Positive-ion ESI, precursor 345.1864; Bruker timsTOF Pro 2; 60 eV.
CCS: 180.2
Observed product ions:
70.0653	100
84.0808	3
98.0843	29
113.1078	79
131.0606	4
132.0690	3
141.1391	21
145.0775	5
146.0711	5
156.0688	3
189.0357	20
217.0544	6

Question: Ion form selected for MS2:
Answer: [M+H]+
Question: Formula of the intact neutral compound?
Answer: C17H24N6S
Question: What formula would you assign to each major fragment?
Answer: 217.0544 C10H9N4S+, 141.1391 C8H17N2+, 113.1078 C6H13N2+, 98.0843 C5H10N2+, 84.0808 C5H10N+, 70.0653 C4H8N+
Question: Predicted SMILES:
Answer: C(CSc1nnc2n(C)c3ccccc3n12)CN1CCN(C)CC1
